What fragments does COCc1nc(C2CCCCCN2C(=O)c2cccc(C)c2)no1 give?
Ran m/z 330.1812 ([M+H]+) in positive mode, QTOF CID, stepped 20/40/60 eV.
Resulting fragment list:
+++ (> 30 %): 91.054 [C7H7+]; 119.050 [C8H7O+]
++ (5–30 %): 216.139 [C14H18NO+]
+ (≤ 5 %): 330.182 [C18H24N3O3+]
